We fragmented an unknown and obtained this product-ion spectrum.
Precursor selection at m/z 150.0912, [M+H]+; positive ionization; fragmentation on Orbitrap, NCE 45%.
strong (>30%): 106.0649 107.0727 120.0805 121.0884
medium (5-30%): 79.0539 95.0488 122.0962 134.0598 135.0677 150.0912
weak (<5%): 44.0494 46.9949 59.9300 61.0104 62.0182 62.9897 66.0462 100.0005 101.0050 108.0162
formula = C9H11NO
name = 4-(DIMETHYLAMINO)BENZALDEHYDE
smiles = CN(C)c1ccc(C=O)cc1
